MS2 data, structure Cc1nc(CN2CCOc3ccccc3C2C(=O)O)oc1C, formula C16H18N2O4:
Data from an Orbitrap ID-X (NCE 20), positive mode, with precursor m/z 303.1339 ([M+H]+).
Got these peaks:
(303.1340,12) = C16H19N2O4+
(257.1285,33) = C15H17N2O2+
(206.0811,7) = C11H12NO3+
(194.0810,30) = C10H12NO3+
(148.0754,8) = C9H10NO+
(110.0597,100) = C6H8NO+
